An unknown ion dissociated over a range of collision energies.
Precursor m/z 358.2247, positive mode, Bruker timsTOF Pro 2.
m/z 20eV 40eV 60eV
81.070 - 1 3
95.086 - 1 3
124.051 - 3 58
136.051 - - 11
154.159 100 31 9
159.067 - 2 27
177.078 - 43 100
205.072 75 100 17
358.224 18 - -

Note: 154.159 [C10H20N+] is the top peak at low CE, replaced by 177.078 [C8H9N4O+] once the energy is high.
Question: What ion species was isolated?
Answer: [M+H]+
Question: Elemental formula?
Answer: C19H27N5O2
Question: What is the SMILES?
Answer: Cn1ncc2c(=O)[nH]c(CCC(=O)N3CCC(C4CCCCC4)C3)nc21
